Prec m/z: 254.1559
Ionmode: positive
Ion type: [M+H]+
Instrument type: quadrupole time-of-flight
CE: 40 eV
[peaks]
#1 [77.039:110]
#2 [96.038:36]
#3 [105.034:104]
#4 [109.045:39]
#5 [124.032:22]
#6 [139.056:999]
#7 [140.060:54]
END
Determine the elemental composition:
C14H20FNO2
Annotation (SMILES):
O1CCCC1C(C)NCc1ccc(OC)c(F)c1
